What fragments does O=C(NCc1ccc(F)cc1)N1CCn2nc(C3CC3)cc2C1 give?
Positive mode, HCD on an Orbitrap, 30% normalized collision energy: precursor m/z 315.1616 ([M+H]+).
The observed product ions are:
# big peaks [>30%]
315.1617 [C17H20FN4O+],164.1178 [C9H14N3+]
# mid-size peaks [5-30%]
121.0755 [C7H9N2+],109.0755 [C6H9N2+],109.0443 [C7H6F+],97.0755 [C5H9N2+],56.0492 [C3H6N+]
# small peaks [<5%]
190.0972 [C10H12N3O+]
